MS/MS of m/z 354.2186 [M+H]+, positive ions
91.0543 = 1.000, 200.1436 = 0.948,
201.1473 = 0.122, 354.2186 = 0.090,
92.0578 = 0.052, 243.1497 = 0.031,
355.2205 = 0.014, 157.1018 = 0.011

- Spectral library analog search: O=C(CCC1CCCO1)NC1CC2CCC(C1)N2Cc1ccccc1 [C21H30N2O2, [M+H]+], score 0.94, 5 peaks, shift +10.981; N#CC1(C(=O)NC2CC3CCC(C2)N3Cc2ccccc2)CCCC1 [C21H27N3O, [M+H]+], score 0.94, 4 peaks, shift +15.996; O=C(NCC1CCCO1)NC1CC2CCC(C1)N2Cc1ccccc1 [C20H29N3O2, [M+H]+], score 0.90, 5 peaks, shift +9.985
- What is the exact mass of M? 353.2103
- Empirical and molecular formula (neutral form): C21H27N3O2
- Fragmentation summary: 243.1497 C15H19N2O+; 200.1436 C14H18N+; 91.0543 C7H7+
- Are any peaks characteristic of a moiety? 91.0543 = benzyl/tropylium
- Top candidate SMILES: CC(C)c1cc(C(=O)NC2CC3CCC(C2)N3Cc2ccccc2)no1
- Instrument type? Bruker timsTOF Pro 2
- Collision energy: 40 eV
- CCS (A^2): 190.7
